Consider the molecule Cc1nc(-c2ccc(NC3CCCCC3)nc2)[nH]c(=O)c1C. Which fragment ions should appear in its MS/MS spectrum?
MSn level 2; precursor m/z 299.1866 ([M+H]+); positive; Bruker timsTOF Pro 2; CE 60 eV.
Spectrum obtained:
```
picco 98.0604 int. 18
picco 103.0293 int. 51
picco 120.0559 int. 100
picco 146.0355 int. 9
picco 172.0872 int. 13
picco 190.0981 int. 14
picco 200.0820 int. 81
picco 217.1091 int. 43
```
CCS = 179.0
